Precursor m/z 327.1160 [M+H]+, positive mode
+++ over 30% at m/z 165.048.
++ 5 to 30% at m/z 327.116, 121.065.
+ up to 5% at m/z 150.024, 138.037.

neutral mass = 326.1089
formula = C18H18N2O2S
precursor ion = C18H19N2O2S+
smiles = COc1ccc(CCC(=O)Nc2nc3ccc(C)cc3s2)cc1
name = 3-(4-methoxyphenyl)-N-(6-methyl-1,3-benzothiazol-2-yl)propanamide
instrument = Orbitrap ID-X
collision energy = NCE 20/30/60 merged
